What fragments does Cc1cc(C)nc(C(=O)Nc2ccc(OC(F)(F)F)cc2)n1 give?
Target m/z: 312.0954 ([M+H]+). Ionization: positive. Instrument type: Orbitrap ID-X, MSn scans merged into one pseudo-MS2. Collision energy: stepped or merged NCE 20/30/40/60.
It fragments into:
"M/Z","Abund","label"
"42.0338","26",""
"66.0336","11",""
"67.0289","20",""
"82.0651","37","C5H8N+"
"109.0759","14","C6H9N2+"
"125.0707","100",""
"294.0849","59","C14H11F3N3O+"
"312.0953","61","C14H13F3N3O2+"
